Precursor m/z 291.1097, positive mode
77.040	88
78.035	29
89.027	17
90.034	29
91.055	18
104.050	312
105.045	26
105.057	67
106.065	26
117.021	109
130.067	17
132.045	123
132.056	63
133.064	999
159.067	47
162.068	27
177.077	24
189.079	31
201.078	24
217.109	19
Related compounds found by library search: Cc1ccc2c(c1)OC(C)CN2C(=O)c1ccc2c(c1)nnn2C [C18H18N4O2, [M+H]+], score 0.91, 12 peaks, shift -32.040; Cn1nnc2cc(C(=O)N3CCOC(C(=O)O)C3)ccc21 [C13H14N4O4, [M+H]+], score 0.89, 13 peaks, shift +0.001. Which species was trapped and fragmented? [M+H]+. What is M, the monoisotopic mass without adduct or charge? 290.1015. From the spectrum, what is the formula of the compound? C13H14N4O4. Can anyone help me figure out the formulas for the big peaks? 159.067 C8H7N4+; 132.056 C7H6N3+; 77.040 C6H5+. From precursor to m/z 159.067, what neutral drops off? C5H8O4. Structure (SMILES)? O=C(NC1CCOC1C(=O)O)c1ccc2c(c1)nnn2C. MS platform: Bruker timsTOF Pro 2. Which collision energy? 60 eV. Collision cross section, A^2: 169.4.
